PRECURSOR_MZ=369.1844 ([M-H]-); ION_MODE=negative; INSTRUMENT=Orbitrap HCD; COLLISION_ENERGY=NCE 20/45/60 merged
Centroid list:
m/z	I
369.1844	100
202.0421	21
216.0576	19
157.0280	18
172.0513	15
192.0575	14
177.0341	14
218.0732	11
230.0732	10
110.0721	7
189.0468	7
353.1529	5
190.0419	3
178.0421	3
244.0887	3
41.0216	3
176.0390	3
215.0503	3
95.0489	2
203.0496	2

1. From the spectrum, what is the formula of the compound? C19H23FN6O
2. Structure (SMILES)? COc1ccc2c(NC3CCCN(c4cc(C)nn4C)C3)ncnc2c1F
